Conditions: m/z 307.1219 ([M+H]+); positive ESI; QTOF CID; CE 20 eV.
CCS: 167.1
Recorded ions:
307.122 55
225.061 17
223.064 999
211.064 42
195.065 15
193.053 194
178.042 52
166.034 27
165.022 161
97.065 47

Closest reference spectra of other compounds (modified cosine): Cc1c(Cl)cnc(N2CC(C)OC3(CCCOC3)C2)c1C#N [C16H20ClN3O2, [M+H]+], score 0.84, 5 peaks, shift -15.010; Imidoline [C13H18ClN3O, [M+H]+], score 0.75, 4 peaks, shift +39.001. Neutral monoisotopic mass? 306.1135. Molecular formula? C16H19ClN2O2. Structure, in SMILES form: CC1CN(c2c(Cl)cccc2C#N)CC2(CCCOC2)O1. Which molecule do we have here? 3-chloro-2-{2-methyl-1,8-dioxa-4-azaspiro[5.5]undecan-4-yl}benzonitrile.
